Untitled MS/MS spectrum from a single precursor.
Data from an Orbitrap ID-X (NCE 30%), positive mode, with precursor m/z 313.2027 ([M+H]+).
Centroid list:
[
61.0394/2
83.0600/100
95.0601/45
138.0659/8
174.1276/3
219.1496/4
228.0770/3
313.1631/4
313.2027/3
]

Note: [M+H]+ assumed; M = 313.2027 - 1.0073 = 312.1954 Da.
Formula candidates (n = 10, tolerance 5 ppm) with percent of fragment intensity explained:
C18H24N4O +1.3 ppm, 98%
C15H25FN4O2 -2.3 ppm, 98%
C8H22F2N10O +2.6 ppm, 66%
C16H29N2O2P -4.0 ppm, 93%
C17H29ClN2O -4.5 ppm, 89%
Tied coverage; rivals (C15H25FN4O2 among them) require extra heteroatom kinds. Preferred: C18H24N4O, +1.3 ppm, RDBE 9.
Breaking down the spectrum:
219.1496 C13H19N2O+, loss of C5H6N2
174.1276 C12H16N+, loss of C6H9N3O
138.0659 C6H8N3O+, loss of C12H17N
95.0601 C5H7N2+, loss of C13H18N2O
83.0600 C4H7N2+, loss of C14H18N2O
In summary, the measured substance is Cc1[nH]ncc1CNC(=O)NC1CCC(c2ccccc2)CC1, of composition C18H24N4O.
Isomers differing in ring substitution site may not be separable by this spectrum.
